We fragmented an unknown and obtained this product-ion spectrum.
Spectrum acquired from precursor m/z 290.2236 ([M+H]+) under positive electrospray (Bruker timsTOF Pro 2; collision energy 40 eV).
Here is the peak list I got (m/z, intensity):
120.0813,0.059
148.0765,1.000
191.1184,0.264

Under [M+H]+, neutral M equals 290.2236 - 1.0073 = 289.2163 Da.
Candidate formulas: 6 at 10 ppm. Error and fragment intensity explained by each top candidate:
C15H32NO2P -2.6 ppm, 20%
C17H27N3O +3.2 ppm, 100%
C16H32ClNO -3.2 ppm, 20%
C10H24FN9 +8.5 ppm, 96%
Note: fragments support C17H27N3O best. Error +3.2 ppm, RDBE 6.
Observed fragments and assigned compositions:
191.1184 C11H15N2O+, loss of C6H13N
148.0765 C9H10NO+, loss of C8H18N2
120.0813 C8H10N+, loss of C9H18N2O
Structural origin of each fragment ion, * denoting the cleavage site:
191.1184 *CCNC(=O)c1ccc(N(C)C)cc1
148.0765 *C(=O)c1ccc(N(C)C)cc1
120.0813 *c1ccc(N(C)C)cc1
So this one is 4-(dimethylamino)-N-[2-(4-methylpiperidin-1-yl)ethyl]benzamide, C17H27N3O, with SMILES CC1CCN(CCNC(=O)c2ccc(N(C)C)cc2)CC1.
